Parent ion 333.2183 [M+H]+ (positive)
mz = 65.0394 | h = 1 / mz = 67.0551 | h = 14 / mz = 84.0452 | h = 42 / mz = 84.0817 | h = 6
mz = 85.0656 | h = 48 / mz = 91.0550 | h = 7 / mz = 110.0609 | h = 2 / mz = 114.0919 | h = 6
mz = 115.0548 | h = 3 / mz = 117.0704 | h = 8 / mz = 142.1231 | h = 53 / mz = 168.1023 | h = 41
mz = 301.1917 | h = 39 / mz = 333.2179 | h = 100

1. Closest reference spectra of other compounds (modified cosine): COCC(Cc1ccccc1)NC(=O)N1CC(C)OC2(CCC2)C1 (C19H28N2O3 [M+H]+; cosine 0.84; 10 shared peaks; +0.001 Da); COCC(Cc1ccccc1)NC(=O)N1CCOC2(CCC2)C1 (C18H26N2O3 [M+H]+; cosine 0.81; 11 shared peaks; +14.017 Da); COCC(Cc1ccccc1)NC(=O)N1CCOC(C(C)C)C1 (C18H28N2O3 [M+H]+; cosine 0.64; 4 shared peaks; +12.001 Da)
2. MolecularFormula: C19H28N2O3
3. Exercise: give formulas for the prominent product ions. 301.1917 C18H25N2O2+; 168.1023 C9H14NO2+; 142.1231 C8H16NO+; 85.0656 C5H9O+; 84.0452 C4H6NO+
4. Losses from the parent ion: CH4O (methanol) to 301.1917
5. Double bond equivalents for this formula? 7
6. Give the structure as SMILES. COCC(Cc1ccccc1)NC(=O)N1CC2(CCC2)OCC1C
7. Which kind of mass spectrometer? Bruker timsTOF Pro 2
8. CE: 20/40/60 eV combined
9. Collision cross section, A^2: 177.3
